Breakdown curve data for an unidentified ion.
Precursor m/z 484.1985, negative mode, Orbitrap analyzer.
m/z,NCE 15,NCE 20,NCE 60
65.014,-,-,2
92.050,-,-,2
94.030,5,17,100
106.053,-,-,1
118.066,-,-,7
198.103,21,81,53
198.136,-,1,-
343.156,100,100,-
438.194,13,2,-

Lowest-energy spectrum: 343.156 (C21H19N4O-) on top. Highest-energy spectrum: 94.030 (C5H4NO-) on top.
Ion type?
[M+HCOO]-
What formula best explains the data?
C26H25N5O2
Structure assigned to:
3-(3-cyclopropyl-1-phenyl-1H-pyrazol-5-yl)-1-[2-(2-oxo-1,2-dihydropyridin-1-yl)-1-phenylethyl]urea
Structure, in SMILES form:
O=C(Nc1cc(C2CC2)nn1-c1ccccc1)NC(Cn1ccccc1=O)c1ccccc1
